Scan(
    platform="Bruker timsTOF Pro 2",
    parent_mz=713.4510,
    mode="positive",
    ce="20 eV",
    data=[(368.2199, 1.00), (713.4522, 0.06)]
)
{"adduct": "[2M+Na]+", "formula": "C21H31NO3"}
